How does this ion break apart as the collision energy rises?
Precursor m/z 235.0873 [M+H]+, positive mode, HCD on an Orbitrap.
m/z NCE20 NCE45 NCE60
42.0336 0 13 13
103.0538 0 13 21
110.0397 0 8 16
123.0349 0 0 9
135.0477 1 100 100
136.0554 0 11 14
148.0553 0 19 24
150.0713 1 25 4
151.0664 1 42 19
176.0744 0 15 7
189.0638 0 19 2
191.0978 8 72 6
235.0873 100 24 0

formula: C12H11FN2O2
smiles: Cc1nn(-c2ccc(F)cc2)c(C)c1C(=O)O
